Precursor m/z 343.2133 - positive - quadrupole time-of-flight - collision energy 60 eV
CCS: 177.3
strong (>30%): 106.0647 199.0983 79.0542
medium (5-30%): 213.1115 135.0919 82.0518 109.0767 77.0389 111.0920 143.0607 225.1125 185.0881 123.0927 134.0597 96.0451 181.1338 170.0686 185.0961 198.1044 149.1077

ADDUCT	[M+H]+
CANDIDATE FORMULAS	C19H26N4O2 (+1.3 ppm), C9H24F2N10O2 (+2.5 ppm), C19H34OS2 (+2.7 ppm); 34 CHNOPSFCl formulas within 10 ppm
FORMULA	C19H26N4O2
FRAGMENTS	135.0919 C8H11N2+, 106.0647 C7H8N+, 82.0518 C4H6N2+
RDBE	9
GROUPS	amide; pyrazole
SMILES	Cc1nn(C)c(C)c1C1OCCC1CNC(=O)c1cc[nH]c1C1CC1
NAME	2-cyclopropyl-N-{[(2S,3R)-2-(1,3,5-trimethyl-1H-pyrazol-4-yl)oxolan-3-yl]methyl}-1H-pyrrole-3-carboxamide
